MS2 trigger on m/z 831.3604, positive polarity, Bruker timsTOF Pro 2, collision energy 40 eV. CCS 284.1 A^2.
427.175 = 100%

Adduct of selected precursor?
[2M+Na]+
Monoisotopic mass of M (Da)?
404.1848
Anyone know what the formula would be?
C23H24N4O3
